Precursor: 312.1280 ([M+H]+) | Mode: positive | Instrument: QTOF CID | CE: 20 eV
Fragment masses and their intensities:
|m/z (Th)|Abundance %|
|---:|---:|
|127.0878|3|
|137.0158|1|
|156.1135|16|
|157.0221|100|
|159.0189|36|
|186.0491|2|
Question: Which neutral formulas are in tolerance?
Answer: C15H19ClFN3O (+2.1 ppm), C13H23F2NOS2 (+5.8 ppm), C12H19F2NO6 (+8.6 ppm); 34 CHNOPSFCl formulas within 10 ppm
Question: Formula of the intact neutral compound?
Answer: C15H19ClFN3O
Question: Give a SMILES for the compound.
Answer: CC(NCc1nc(C(C)(C)C)no1)c1ccc(F)cc1Cl
